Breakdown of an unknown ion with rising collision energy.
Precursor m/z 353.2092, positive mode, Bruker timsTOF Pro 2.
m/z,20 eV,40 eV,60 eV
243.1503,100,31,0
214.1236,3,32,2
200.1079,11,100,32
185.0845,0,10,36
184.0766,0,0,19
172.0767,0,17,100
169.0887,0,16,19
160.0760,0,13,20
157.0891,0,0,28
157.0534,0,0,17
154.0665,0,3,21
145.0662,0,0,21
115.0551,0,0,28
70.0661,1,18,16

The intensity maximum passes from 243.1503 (C15H19N2O+) at low energy to 172.0767 (C11H10NO+) at high energy.
Adduct: [M+H]+
Fragments: 243.1503 C15H19N2O+; 214.1236 C14H16NO+; 200.1079 C13H14NO+; 184.0766 C12H10NO+; 172.0767 C11H10NO+; 169.0887 C12H11N+; 160.0760 C10H10NO+; 157.0891 C11H11N+
Formula: C19H24N6O
Smiles: C1CN(Cc2nnnn2C2CC2)CCC1c1c[nH]c2ccc(OC)cc12
